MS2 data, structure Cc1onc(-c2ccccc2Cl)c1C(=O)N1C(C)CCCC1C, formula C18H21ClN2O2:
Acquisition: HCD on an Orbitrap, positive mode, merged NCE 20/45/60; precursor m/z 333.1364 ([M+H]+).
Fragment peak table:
#1 43.018 7
#2 55.054 6
#3 150.010 13
#4 178.005 100
#5 220.016 11
#6 333.136 77
